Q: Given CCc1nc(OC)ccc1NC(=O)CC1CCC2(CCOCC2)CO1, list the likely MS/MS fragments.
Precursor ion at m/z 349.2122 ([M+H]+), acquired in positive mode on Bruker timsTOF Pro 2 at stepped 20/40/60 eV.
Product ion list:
104.050 9 C7H6N+
123.056 3 C6H7N2O+
136.075 25 C8H10NO+
138.079 10 C7H10N2O+
153.103 12 C8H13N2O+
164.059 7 C8H8N2O2+
179.082 23 C9H11N2O2+
349.214 100 C19H29N2O4+
Ion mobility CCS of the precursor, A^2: 188.6
